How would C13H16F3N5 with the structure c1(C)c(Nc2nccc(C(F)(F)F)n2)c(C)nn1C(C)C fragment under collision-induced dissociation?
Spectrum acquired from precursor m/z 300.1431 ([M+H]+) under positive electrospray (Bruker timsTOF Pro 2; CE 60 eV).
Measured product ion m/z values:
INTERMEDIATE [5 to 30%] at m/z 164.0441 [C5H5F3N3+] 190.0595 214.0595.
DOMINANT [over 30%] at m/z 94.0402 [C4H4N3+] 95.0606 [C5H7N2+] 117.0262 144.0374 [C5H4F2N3+] 147.0172 [C5H2F3N2+].
Ion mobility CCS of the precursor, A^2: 165.3
